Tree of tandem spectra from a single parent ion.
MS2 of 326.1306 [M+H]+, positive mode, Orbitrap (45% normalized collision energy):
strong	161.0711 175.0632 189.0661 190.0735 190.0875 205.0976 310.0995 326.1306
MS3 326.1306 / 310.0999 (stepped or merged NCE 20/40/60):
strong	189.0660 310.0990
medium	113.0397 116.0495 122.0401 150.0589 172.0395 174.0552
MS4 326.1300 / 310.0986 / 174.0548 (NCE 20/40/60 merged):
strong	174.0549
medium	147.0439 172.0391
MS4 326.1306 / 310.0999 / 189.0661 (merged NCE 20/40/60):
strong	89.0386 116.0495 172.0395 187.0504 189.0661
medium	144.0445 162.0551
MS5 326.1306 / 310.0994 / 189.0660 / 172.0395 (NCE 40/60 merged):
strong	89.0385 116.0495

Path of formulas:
C18H17FN3O2+, minus CH4 gives C17H13FN3O2+
Q: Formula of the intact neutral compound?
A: C18H16FN3O2
Q: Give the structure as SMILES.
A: COc1cc2c(cc1OC)-c1[nH]nc(Nc3cccc(F)c3)c1C2
